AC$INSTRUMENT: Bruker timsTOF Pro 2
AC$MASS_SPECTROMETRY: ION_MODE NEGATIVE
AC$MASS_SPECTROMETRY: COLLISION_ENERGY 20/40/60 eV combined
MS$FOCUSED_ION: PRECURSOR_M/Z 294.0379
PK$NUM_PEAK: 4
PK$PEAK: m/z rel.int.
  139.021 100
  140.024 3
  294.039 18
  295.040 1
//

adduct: [M-H]-
neutral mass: 295.0449
formula: C12H13N3O2S2
precursor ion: C12H12N3O2S2-
fragments: 139.021 C7H7OS-
smiles: COC(=O)c1csc(CSc2nnc(C3CC3)[nH]2)c1
